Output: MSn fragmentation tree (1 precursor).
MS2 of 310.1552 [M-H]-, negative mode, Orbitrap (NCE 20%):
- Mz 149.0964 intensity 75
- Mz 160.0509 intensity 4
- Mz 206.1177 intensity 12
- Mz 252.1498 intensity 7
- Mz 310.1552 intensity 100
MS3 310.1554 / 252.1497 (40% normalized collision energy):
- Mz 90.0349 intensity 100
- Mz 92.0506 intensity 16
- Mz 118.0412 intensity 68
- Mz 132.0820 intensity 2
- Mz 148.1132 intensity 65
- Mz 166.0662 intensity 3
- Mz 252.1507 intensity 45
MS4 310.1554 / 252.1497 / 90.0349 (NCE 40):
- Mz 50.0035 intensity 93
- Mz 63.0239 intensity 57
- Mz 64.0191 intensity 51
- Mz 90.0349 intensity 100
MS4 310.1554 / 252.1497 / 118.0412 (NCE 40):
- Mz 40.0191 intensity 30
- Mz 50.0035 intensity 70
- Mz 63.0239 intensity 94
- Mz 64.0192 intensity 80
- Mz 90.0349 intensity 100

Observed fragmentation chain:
C18H20N3O2-, minus C2H2O2 gives C16H18N3-, minus C10H14N2 gives C6H4N-
C18H20N3O2-, minus C2H2O2 gives C16H18N3-, minus C10H14 gives C6H4N3-
Formula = C18H21N3O2
Smiles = CC(C)(C)c1ccccc1OCC(=O)NN=Cc1ccncc1
